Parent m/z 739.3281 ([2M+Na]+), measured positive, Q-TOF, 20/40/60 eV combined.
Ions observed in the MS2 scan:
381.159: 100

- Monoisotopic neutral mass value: 358.1693
- MolecularFormula: C20H23FN2O3
- Annotated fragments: 381.159 C20H23FN2NaO3+
